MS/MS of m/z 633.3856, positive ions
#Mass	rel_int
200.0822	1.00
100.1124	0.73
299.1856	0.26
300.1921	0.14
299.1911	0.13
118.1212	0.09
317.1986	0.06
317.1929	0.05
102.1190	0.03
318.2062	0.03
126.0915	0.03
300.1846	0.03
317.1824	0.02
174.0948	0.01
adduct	[2M+H]+
formula	C17H24N4O2
fragments	317.1986 C17H25N4O2+; 299.1856 C17H23N4O+; 200.0822 C11H10N3O+; 118.1212 C6H16NO+; 100.1124 C6H14N+
name	3-ethyl-3-(2-hydroxy-2-methylpropyl)-1-{[3-(1H-imidazol-1-yl)phenyl]methyl}urea
smiles	CCN(CC(C)(C)O)C(=O)NCc1cccc(-n2ccnc2)c1
instrument	Bruker timsTOF Pro 2
collision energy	60 eV
ccs	236.0
